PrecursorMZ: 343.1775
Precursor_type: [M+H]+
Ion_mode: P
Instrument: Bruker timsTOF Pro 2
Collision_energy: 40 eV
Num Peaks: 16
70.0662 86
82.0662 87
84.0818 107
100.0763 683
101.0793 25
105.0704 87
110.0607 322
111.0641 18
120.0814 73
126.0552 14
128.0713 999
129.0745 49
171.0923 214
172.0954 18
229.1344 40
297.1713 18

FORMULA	C18H22N4O3
FRAGMENTS	171.0923 C11H11N2+; 128.0713 C6H10NO2+; 110.0607 C6H8NO+; 100.0763 C5H10NO+; 84.0818 C5H10N+
DIAGNOSTIC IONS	70.0662 = pyrrolinium (proline/pyrrolidine immonium)
GROUPS	carboxylic acid, amide, tertiary amine, benzene ring, pyrrolidine, pyrazole
SMILES	O=C(CN1CCCC1C(=O)O)NCc1ccccc1Cn1cccn1
